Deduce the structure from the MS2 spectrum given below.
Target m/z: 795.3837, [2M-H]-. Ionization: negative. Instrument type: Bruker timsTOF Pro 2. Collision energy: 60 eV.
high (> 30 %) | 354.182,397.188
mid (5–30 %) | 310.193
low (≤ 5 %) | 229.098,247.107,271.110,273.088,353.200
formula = C21H26N4O4
smiles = CC(C)(C)c1cc(C(=O)Nc2ccc(C(=O)N3CCC(C(=O)O)CC3)cc2)[nH]n1
